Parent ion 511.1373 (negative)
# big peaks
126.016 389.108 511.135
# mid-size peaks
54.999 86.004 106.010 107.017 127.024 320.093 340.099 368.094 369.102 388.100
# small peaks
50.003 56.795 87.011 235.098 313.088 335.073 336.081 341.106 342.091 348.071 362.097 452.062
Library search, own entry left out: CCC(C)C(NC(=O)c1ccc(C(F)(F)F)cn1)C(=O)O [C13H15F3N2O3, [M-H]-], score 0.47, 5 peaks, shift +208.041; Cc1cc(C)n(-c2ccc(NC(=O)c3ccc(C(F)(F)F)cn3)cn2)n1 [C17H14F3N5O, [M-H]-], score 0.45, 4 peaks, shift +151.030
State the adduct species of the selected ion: [M-H]-
What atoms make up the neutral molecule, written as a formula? C24H22F2N6O3S
Annotate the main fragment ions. 348.071 C18H8F2N5O-, 126.016 C6H2F2N-, 106.010 C6HFN-, 86.004 C6N-
Assigned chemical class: Carbonyl compounds
Can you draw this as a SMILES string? CCN(C)S(=O)(=O)Nc1ccc(F)c(C(=O)c2c[nH]c3ncc(-c4cnc(C5CC5)nc4)cc23)c1F
Instrument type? Orbitrap ID-X, MSn scans merged into one pseudo-MS2
Collision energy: stepped or merged NCE 20/40/45/60
